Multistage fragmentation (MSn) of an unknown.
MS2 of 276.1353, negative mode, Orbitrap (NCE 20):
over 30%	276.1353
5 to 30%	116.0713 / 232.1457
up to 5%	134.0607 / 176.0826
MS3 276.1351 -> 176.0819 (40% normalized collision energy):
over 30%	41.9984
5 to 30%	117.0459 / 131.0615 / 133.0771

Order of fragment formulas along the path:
C14H18N3O3- -(C5H8O2)-> C9H10N3O-
adduct	[M-H]-
formula	C14H19N3O3
smiles	O=C(O)CCCCNC(=O)C1CCc2ncncc2C1
